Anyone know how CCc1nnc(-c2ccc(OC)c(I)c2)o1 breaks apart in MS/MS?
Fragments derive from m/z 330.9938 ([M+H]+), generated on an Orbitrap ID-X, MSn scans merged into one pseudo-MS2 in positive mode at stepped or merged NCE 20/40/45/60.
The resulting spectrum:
major [above 30% of base peak]:
78.046 [C6H6+]	105.033 [C7H5O+]	259.957	260.941	330.994 [C11H12IN2O2+]
moderate [5-30%]:
51.023	76.031 [C6H4+]	77.039 [C6H5+]	94.041	95.049	103.042	104.026 [C7H4O+]	104.049	106.041 [C7H6O+]	132.044	203.082 [C11H11N2O2+]
